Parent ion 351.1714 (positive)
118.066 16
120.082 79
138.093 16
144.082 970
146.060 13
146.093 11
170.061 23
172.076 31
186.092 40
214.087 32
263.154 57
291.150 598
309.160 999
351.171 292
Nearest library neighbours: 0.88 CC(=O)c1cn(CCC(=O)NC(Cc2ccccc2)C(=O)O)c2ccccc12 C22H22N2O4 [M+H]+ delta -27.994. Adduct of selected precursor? [M+H]+. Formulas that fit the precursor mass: C11H23FN8O2S (-2.1 ppm), C21H22N2O3 (+3.1 ppm), C15H24F2N2O5 (-3.4 ppm), C17H28ClFO4 (-5.4 ppm); 55 CHNOPSFCl formulas within 10 ppm. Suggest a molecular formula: C21H22N2O3. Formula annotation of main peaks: 309.160 C19H21N2O2+, 291.150 C19H19N2O+, 263.154 C18H19N2+, 172.076 C11H10NO+, 144.082 C10H10N+, 120.082 C8H10N+. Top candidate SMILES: c12c(C)cccc1[nH]cc2CC(=O)Nc1cccc(CCOC(C)=O)c1. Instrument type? Bruker timsTOF Pro 2. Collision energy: 20 eV. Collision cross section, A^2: 182.5.
